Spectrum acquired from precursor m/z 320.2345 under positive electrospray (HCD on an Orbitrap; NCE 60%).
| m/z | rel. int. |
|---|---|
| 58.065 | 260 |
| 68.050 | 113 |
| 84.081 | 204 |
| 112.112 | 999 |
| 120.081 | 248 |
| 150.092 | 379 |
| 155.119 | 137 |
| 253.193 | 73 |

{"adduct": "[M+H]+", "formula": "C18H29N3O2", "fragments": "150.092 C9H12NO+, 112.112 C7H14N+, 58.065 C3H8N+", "smiles": "CCN1CCCC1CNC(=O)CC1(n2cccc2)CCOCC1", "name": "N-[(1-ethyl-2-pyrrolidinyl)methyl]-2-[4-(1H-pyrrol-1-yl)tetrahydro-2H-pyran-4-yl]acetamide"}
